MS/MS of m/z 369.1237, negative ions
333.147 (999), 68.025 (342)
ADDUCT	[M+Cl]-
FORMULA	C18H18N6O
PRECURSOR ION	C18H18ClN6O-
FRAGMENTS	333.147 C18H17N6O-; 68.025 C2H2N3-
RDBE	13
SMILES	Cc1ncc(C(=O)Nc2ccc(Cn3cncn3)cc2)c(C2CC2)n1
INSTRUMENT	Orbitrap ID-X
COLLISION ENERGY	NCE 20%
